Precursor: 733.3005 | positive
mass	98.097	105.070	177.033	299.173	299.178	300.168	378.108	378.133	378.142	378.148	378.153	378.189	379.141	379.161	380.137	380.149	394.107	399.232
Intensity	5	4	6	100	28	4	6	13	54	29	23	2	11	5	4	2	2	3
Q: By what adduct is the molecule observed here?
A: [2M+Na]+
Q: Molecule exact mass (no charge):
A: 355.1566
Q: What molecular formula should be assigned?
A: C16H25N3O4S
Q: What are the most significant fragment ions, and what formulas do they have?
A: 299.173 C16H24N2NaO2+, 177.033 C5H9N2O3S+, 105.070 C8H9+, 98.097 C6H12N+
Q: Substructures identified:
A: amide; sulfonamide; benzene ring; piperidine
Q: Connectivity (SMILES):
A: CCOCc1ccccc1CNC(=O)C1CCN(S(N)(=O)=O)CC1
Q: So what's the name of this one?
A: N-{[2-(ethoxymethyl)phenyl]methyl}-1-sulfamoylpiperidine-4-carboxamide
Q: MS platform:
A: Bruker timsTOF Pro 2
Q: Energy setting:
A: 60 eV
Q: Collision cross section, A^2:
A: 259.4
